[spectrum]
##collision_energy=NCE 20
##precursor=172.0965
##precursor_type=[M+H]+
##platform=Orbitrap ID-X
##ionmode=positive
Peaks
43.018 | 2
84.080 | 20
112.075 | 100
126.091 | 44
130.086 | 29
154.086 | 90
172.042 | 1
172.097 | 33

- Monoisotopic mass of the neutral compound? 171.0895
- Which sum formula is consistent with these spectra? C8H13NO3
- Fragment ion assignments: 154.086 C8H12NO2+; 130.086 C6H12NO2+; 126.091 C7H12NO+; 112.075 C6H10NO+; 84.080 C5H10N+
- Present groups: carboxylic acid; amide; piperidine
- Any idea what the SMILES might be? CC(=O)N1CCCC(C(=O)O)C1
